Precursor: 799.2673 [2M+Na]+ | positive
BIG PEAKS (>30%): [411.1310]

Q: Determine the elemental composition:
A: C18H20F4N2O3
Q: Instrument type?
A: Bruker timsTOF Pro 2
Q: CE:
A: 60 eV
Q: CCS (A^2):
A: 260.8
